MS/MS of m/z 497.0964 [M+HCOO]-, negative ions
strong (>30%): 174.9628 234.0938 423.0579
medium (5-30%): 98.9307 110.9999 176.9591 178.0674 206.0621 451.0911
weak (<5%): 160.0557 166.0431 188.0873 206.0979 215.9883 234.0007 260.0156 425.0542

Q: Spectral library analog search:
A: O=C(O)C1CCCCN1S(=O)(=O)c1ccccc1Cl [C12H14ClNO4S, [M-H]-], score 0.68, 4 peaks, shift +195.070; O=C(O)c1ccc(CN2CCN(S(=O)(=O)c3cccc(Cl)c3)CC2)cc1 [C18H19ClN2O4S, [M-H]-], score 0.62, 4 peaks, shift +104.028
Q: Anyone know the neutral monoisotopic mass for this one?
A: 452.0973
Q: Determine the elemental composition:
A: C21H22ClFN2O4S
Q: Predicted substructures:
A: amide, sulfonamide, benzene ring, morpholine, aryl fluoride, aryl chloride
Q: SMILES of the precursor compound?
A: O=C(NC1(c2ccc(F)cc2)CCC1)C1CN(S(=O)(=O)c2ccccc2Cl)CCO1
Q: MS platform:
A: Bruker timsTOF Pro 2
Q: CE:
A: 40 eV
Q: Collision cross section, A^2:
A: 206.4
